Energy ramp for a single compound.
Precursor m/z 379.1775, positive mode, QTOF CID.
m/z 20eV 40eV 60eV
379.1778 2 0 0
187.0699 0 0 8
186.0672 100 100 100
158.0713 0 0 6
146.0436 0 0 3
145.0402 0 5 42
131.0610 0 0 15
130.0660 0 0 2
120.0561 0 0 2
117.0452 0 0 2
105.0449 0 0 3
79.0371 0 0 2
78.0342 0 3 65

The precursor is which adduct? [M+H]+
Label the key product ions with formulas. 186.0672 C10H8N3O+; 78.0342 C5H4N+
Neutral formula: C21H22N4O3
Identify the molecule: ethyl 2-{[5-methyl-1-(pyridin-2-yl)-1H-pyrazol-4-yl]formamido}-3-phenylpropanoate
SMILES: CCOC(=O)C(Cc1ccccc1)NC(=O)c1cnn(-c2ccccn2)c1C
